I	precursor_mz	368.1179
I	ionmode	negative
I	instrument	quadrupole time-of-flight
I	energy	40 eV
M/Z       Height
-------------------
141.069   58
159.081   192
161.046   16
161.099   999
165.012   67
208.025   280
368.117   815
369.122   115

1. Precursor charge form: [M-H]-
2. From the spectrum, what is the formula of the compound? C20H20ClN3O2
3. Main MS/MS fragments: 161.099 C11H13O-, 159.081 C11H11O-
4. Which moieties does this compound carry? amide; benzene ring; imidazole; aryl chloride
5. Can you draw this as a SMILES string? Cn1c(NC(=O)C2(c3ccccc3)CCOCC2)nc2cc(Cl)ccc21
